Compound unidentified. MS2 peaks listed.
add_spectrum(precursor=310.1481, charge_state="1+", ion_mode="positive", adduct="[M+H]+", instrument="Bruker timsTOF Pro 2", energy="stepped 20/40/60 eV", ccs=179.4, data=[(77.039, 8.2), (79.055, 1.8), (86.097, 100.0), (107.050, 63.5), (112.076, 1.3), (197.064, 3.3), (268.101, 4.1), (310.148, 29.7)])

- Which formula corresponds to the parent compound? C16H23NO3S
- Functional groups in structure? amide, sulfone, benzene ring
- Identify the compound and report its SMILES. CCN(C(=O)Cc1ccc(S(=O)(=O)C(C)C)cc1)C1CC1
